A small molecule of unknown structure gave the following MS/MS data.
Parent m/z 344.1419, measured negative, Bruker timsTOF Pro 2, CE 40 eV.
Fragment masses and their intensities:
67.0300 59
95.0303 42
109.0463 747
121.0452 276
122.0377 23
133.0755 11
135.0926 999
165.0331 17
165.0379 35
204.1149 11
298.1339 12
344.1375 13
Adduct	[M-H]-
Formula	C18H20FN3O3
Smiles	O=C(NC(Cc1ccc(F)cc1)C(=O)O)c1ccn(C2CCCC2)n1
